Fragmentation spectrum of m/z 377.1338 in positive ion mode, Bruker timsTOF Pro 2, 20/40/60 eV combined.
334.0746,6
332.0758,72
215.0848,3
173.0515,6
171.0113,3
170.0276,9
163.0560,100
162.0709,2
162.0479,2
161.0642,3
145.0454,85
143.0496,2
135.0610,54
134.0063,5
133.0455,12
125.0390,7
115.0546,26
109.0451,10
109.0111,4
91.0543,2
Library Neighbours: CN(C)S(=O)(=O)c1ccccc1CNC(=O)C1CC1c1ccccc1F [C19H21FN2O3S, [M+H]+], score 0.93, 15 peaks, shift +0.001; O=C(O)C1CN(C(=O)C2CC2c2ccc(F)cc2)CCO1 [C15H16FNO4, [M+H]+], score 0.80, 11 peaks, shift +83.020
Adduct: [M+H]+
Candidate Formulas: C16H22F2N2O4S (-0.8 ppm), C19H21FN2O3S (+2.2 ppm), C10H26FN6O2PS2 (-4.0 ppm), C11H25N2O10P (+4.9 ppm), C12H21F4N4O3P (-5.9 ppm); 130 CHNOPSFCl formulas within 10 ppm
Formula: C19H21FN2O3S
Neutral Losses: C2H7N (dimethylamine or ethylamine) to 332.0758
Diagnostic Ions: 109.0451 = fluorobenzyl
Smiles: CN(C)S(=O)(=O)c1ccccc1CNC(=O)C1CC1c1ccc(F)cc1
